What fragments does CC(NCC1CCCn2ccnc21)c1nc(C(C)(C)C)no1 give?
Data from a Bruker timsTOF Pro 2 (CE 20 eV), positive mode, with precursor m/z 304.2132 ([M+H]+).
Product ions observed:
mz	height [%]	assignment
135.092	12	C8H11N2+
152.119	6	C8H14N3+
178.135	86	C10H16N3+
221.141	10
304.214	100	C16H26N5O+
